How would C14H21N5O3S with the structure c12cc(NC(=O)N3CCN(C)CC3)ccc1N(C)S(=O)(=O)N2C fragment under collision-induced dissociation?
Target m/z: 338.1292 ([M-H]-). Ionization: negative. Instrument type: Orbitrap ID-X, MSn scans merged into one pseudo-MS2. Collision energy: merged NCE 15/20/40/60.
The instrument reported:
masses: [274.1671,172.0516,158.0358,41.9983,146.0723,174.0672,258.1359,131.0489]
heights: [100.0,29.8,13.4,11.9,11.1,9.6,6.8,3.4]
ion: ["C14H20N5O-","C9H6N3O-","C8H4N3O-","CNO-","C8H8N3-","C9H8N3O-","C13H16N5O-","C7H5N3-"]
